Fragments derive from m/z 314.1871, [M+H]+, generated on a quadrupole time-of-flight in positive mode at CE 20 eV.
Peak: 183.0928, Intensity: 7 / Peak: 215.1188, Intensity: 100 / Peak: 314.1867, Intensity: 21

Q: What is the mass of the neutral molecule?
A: 313.1790
Q: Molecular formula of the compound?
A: C18H23N3O2
Q: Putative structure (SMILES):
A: COC1CC(C(=O)N2CCCC2)N(Cc2ccccc2C#N)C1
